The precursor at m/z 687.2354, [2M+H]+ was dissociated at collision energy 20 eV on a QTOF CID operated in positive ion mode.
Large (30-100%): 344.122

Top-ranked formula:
C13H21N5O2S2
Composition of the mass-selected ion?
C26H43N10O4S4+
